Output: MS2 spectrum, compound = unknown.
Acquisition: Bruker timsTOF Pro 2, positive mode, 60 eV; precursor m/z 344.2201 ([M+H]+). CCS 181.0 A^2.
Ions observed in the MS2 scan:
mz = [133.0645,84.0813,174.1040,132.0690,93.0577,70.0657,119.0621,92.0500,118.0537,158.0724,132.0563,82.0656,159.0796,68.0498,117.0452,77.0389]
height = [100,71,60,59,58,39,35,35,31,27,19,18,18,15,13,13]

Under [M+H]+, neutral M equals 344.2201 - 1.0073 = 343.2128 Da.
Searched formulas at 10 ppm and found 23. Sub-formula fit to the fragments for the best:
C14H26FN7O2 -1.1 ppm, 80%
C17H25N7O +2.2 ppm, 100%
C15H30N5O2P -2.6 ppm, 80%
Formula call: C17H25N7O | +2.2 ppm | RDBE 9
The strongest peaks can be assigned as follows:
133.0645 C9H9O+, loss of C8H17N7
93.0577 C6H7N+, loss of C11H19N6O
92.0500 C6H6N+, loss of C11H20N6O
84.0813 C5H10N+, loss of C12H16N6O; tetrahydropyridinium (piperidine type)
82.0656 C5H8N+, loss of C12H18N6O
70.0657 C4H8N+, loss of C13H18N6O
68.0498 C4H6N+, loss of C13H20N6O
Fragment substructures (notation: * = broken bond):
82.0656 *C1CCCN(*)C1
Conclusion: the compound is CCC(Nc1nnnn1-c1ccccc1)C(=O)N1CCCC(NC)C1, formula C17H25N7O.
